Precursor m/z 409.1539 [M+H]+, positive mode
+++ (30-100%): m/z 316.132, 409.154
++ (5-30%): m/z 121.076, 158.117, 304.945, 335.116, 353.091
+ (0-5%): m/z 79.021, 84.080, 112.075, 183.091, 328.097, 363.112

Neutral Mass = 408.1467
Candidate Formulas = C18H24N4O5S (-0.3 ppm), C23H24ClF3O (-0.4 ppm), C11H30ClN6O4PS (-2.2 ppm); 86 CHNOPSFCl formulas within 5 ppm
Formula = C18H24N4O5S
Precursor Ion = C18H25N4O5S+
Fragments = 363.112 C16H19N4O4S+, 353.091 C14H17N4O5S+, 335.116 C15H19N4O3S+, 158.117 C8H16NO2+, 112.075 C6H10NO+, 84.080 C5H10N+
Neutral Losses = C2H6O (ethanol) to 363.112; C4H8 (butene) to 353.091
Diagnostic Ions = 84.080 = tetrahydropyridinium (piperidine type)
Rdbe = 9
Smiles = CCCCn1c(=O)[nH]c2c(C(=O)N3CCC(C(=O)OCC)CC3)snc2c1=O
Instrument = Orbitrap ID-X
Collision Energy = NCE 20%
